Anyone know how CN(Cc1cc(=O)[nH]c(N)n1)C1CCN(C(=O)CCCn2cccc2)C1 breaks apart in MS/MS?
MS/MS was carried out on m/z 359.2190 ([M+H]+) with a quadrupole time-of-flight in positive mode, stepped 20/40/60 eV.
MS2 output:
96.0448 4 C5H6NO+
109.0765 4 C6H9N2+
110.0840 6 C6H10N2+
136.0765 14 C8H10NO+
138.0921 10 C8H12NO+
155.0930 4 C6H11N4O+
179.0940 11 C8H11N4O+
207.1251 6 C10H15N4O+
224.1510 5 C10H18N5O+
264.1465 7 C12H18N5O2+
292.1780 19 C14H22N5O2+
359.2203 100 C18H27N6O2+
